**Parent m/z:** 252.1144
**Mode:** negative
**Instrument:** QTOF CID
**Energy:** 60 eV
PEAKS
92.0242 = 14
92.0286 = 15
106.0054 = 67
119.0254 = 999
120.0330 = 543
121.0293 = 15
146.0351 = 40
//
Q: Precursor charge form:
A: [M-H]-
Q: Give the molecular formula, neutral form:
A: C15H15N3O
Q: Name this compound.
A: 5-{[(4-methylphenyl)methyl]amino}-2-(prop-1-en-2-yl)-1,3-oxazole-4-carbonitrile
Q: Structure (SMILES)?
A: c1(C#N)nc(C(=C)C)oc1NCc1ccc(C)cc1
